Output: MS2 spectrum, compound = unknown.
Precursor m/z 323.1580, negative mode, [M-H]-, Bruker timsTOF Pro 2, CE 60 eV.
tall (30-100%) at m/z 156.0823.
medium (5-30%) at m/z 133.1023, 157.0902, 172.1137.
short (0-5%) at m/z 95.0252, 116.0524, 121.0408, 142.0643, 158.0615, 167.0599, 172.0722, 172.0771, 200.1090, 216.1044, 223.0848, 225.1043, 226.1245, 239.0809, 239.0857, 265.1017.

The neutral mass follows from [M-H]- as 323.1580 + 1.0073 = 324.1653 Da.
Mass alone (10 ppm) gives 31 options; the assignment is C17H22F2N2O2, error +1.1 ppm, RDBE 7.
Fragment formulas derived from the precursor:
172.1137 C12H14N-, loss of C5H7F2NO2
172.0771 C11H10NO-, loss of C6H11F2NO
157.0902 C11H11N-, loss of C6H10F2NO2
156.0823 C11H10N-, loss of C6H11F2NO2
133.1023 C10H13-, loss of C7H8F2N2O2
95.0252 C4H3N2O-, loss of C13H18F2O
Substructure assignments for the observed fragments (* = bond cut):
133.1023 *c1ccc(C(C)(C)C)cc1
Annotated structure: 4-tert-butyl-N-{2-[2-(difluoromethyl)azetidin-1-yl]-2-oxoethyl}benzamide (C17H22F2N2O2), CC(C)(C)c1ccc(C(=O)NCC(=O)N2CCC2C(F)F)cc1
